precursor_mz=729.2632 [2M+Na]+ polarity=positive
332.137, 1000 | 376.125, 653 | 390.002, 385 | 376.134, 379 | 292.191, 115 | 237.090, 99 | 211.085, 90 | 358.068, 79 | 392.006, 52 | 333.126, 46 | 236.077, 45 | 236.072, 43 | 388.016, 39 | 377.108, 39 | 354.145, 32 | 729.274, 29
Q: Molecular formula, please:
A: C19H19N3O4
Q: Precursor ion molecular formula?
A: C38H38N6NaO8+
Q: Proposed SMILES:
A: O=C(Nc1ccc(NC(=O)C2(C(=O)O)CCCC2)cn1)c1ccccc1
Q: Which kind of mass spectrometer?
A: Bruker timsTOF Pro 2
Q: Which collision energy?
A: 20/40/60 eV combined
Q: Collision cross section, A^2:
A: 267.0
